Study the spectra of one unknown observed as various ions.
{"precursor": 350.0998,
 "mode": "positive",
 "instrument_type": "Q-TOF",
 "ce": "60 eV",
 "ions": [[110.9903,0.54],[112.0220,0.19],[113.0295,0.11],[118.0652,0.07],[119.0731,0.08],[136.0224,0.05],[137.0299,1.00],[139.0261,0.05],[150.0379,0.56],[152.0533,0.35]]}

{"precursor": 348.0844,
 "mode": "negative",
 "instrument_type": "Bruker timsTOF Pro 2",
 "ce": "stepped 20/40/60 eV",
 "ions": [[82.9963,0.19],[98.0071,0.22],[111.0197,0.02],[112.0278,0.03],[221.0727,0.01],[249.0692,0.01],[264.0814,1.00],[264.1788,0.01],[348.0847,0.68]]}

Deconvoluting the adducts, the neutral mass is 349.0925 from 350.0998 as [M+H]+, 349.0917 from 348.0844 as [M-H]-.
formula: C16H19N3O2S2
fragments: from the [M-H]- precursor, 264.0814 C12H14N3O2S-; 98.0071 C4H4NS-; 82.9963 C4H3S-
smiles: N(C(=O)c1cccs1)C(C)C(=O)NC(c1nc(C)cs1)C1CC1
